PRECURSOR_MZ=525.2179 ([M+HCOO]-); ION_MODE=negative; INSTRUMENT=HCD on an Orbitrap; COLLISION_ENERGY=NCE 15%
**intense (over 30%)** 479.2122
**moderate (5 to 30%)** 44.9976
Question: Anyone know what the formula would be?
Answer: C26H32N4O3S
Question: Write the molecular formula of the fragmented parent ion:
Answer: C27H33N4O5S-
Question: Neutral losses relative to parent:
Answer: CH2O2 (formic acid from the adduct) to 479.2122
Question: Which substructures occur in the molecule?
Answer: amide; sulfonamide; benzene ring; piperidine; pyrazole
Question: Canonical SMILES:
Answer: Cc1cc(C)c(NC(=O)C2CCN(S(=O)(=O)c3c(C)nn(-c4ccccc4)c3C)CC2)c(C)c1
Question: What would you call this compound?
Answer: 1-[(3,5-DIMETHYL-1-PHENYL-1H-PYRAZOL-4-YL)SULFONYL]-N-(2,4,6-TRIMETHYLPHENYL)PIPERIDINE-4-CARBOXAMIDE
